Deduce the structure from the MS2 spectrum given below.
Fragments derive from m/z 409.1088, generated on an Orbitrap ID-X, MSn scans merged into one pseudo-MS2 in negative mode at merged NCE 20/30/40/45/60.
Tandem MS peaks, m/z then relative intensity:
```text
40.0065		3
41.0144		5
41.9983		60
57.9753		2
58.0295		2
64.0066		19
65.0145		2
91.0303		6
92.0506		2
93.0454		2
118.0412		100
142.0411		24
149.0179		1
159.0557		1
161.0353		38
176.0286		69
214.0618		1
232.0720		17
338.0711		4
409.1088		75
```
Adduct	[M-H]-
Precursor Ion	C19H17N6O3S-
Fragments	338.0711 C16H12N5O2S-, 232.0720 C11H10N3O3-, 176.0286 C8H6N3S-, 161.0353 C8H5N2O2-, 91.0303 C5H3N2-, 41.9983 CNO-
Formula	C19H18N6O3S
Smiles	NC(=O)CCNC(=O)c1ccc(NC(=O)c2csc(Nc3ccccn3)n2)cc1
